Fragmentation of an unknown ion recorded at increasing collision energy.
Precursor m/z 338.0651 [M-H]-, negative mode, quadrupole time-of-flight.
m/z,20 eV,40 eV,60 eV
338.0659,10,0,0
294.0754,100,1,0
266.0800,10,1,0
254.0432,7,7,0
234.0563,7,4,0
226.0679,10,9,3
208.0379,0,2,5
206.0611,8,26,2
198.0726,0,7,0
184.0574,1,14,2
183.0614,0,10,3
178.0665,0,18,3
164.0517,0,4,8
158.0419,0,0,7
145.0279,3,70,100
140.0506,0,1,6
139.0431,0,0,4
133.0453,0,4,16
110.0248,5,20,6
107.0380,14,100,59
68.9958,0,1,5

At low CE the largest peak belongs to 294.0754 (C15H11F3NO2-); by high CE, 145.0279 (C7H4F3-) is largest.
Formula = C16H12F3NO4
Smiles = O=C(O)c1coc(C(=O)NC2CC2c2ccccc2C(F)(F)F)c1
